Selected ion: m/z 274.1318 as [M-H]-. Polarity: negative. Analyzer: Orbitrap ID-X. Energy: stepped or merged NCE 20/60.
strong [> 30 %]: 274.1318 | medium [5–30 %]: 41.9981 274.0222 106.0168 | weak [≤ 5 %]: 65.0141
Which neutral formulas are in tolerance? C8H20F3N5S (-0.3 ppm), C11H22N3O3P (-2.9 ppm), C13H17N5O2 (+3.1 ppm), C12H22ClN3O2 (-3.6 ppm), C13H25NOS2 (+4.8 ppm); 6 CHNOPSFCl formulas within 5 ppm. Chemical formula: C13H17N5O2. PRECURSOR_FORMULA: C13H16N5O2-. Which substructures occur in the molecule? pyrrolidine; pyrazole; pyrimidine. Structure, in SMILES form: C1CC2(CCCOC2)CN1c1nc2[nH]ncc2c(=O)[nH]1.
